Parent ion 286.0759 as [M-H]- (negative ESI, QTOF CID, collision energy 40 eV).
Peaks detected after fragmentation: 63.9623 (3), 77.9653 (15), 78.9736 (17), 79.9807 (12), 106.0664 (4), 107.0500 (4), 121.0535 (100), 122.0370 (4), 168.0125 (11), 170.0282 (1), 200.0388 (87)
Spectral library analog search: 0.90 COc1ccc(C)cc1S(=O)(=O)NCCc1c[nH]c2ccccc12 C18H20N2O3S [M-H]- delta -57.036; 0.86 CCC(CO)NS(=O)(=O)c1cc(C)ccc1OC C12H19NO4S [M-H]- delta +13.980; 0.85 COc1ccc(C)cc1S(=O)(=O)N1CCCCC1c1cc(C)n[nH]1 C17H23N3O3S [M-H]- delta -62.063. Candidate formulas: C12H17NO5S (+1.5 ppm), C15H14ClN3O (+2.2 ppm), C14H19Cl2NO (-4.2 ppm), C9H16ClF2N3O3 (-5.7 ppm); 35 CHNOPSFCl formulas within 10 ppm. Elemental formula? C12H17NO5S. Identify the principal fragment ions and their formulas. 200.0388 C8H10NO3S-, 168.0125 C7H6NO2S-, 107.0500 C7H7O-, 79.9807 H2NO2S-, 78.9736 HNO2S-, 77.9653 NO2S-. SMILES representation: COc1ccc(C)cc1S(=O)(=O)NCCCC(=O)O.
